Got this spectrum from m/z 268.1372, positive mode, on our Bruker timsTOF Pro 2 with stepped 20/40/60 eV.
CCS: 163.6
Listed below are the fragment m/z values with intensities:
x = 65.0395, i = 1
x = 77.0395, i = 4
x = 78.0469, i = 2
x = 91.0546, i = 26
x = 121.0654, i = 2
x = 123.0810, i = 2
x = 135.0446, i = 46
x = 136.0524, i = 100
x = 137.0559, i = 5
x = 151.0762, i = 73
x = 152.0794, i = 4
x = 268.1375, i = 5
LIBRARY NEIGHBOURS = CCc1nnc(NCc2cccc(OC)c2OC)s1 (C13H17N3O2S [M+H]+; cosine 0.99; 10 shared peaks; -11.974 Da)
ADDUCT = [M+H]+
FORMULA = C14H21NO2S
FRAGMENTS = 151.0762 C9H11O2+, 136.0524 C8H8O2+, 135.0446 C8H7O2+, 91.0546 C7H7+, 77.0395 C6H5+
DIAGNOSTIC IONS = 91.0546 = benzyl/tropylium; 77.0395 = phenyl
GROUPS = methoxy, secondary amine, thioether, benzene ring
SMILES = C1CSCCC1NCc1cccc(OC)c1OC
NAME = N-[(2,3-dimethoxyphenyl)methyl]thian-4-amine
